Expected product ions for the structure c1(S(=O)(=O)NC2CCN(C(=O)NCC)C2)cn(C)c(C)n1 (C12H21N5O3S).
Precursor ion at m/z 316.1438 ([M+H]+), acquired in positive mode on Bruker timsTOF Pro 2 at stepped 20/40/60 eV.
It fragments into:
BIG PEAKS (over 30%) | 159.023 271.087 316.144
MID-SIZE PEAKS (5 to 30%) | 95.061 97.076 245.107
SMALL PEAKS (up to 5%) | 70.066 101.017 143.028 176.049 177.033
Collision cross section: 169.0
